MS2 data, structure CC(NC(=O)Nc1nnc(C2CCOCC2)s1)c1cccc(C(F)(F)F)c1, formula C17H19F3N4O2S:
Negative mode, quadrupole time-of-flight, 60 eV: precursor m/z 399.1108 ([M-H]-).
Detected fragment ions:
strong (>30%): 72.987 93.046 184.055 [C7H10N3OS-]
medium (5-30%): 184.049
CCS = 210.8
